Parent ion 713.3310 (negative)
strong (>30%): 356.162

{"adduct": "[2M-H]-", "formula": "C19H23N3O4", "fragments": "356.162 C19H22N3O4-", "instrument": "Bruker timsTOF Pro 2", "collision_energy": "60 eV", "ccs": "265.8"}
